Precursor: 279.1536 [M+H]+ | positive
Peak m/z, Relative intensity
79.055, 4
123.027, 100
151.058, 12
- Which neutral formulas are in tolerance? C10H17F3N6 (-1.3 ppm), C13H27O2PS (-2.2 ppm), C15H22N2OS (+3.7 ppm); 18 CHNOPSFCl formulas within 10 ppm
- Suggest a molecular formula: C15H22N2OS
- Label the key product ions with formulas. 151.058 C9H11S+, 123.027 C7H7S+, 79.055 C6H7+
- Structure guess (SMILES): C1CC1C(C)NC(=O)NCCSc1ccc(C)cc1
- Which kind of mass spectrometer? Bruker timsTOF Pro 2
- CE: 40 eV
